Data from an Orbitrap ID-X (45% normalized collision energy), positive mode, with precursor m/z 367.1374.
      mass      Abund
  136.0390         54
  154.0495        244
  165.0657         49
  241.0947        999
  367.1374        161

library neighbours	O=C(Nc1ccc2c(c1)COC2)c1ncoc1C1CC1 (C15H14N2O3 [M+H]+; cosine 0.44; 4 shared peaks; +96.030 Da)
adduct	[M+Na]+
formula	C17H20N4O4
precursor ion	C17H20N4NaO4+
groups	amide, methoxy, pyridine, piperidine
smiles	COc1nccnc1OC1CCCN(C(=O)c2cccn(C)c2=O)C1
